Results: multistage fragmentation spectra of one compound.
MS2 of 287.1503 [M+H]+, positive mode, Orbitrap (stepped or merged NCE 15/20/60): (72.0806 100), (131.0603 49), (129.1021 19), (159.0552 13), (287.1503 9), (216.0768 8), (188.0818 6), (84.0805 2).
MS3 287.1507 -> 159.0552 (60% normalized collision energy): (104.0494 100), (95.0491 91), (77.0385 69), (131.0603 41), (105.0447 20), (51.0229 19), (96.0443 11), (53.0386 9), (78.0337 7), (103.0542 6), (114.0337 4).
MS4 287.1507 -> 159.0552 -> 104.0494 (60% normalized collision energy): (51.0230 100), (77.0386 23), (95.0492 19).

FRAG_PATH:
C15H19N4O2+ -(C6H12N2O)-> C9H7N2O+ -(C2HNO)-> C7H6N+
- Neutral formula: C15H18N4O2
- Resolved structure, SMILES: O=C(Cc1ccc2[nH]ncc2c1)NCC(=O)N1CCCC1
